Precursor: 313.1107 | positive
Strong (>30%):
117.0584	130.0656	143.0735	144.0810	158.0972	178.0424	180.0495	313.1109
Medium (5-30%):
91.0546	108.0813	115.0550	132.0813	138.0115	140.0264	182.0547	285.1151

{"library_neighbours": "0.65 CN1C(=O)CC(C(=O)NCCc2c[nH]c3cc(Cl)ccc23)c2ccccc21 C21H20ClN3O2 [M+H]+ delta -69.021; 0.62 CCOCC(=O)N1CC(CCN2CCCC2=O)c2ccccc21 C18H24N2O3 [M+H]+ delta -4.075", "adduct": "[M+H-CH3OH]+", "neutral_mass": "344.1292", "candidate_formulas": "C12H20F4N4OS (+0.7 ppm), C19H21ClN2O2 (+1.4 ppm), C15H19F3N4S (+4.0 ppm), C14H21FN4O3S (-6.4 ppm), C14H27ClFO4P (-6.7 ppm); 71 CHNOPSFCl formulas within 10 ppm", "formula": "C19H21ClN2O2", "precursor_ion": "C18H18ClN2O+", "diagnostic_ions": "91.0546 = benzyl/tropylium", "smiles": "COCc1cccc(NC2CCCN(c3ccccc3Cl)C2=O)c1", "instrument": "Bruker timsTOF Pro 2", "collision_energy": "stepped 20/40/60 eV", "ccs": "165.9"}
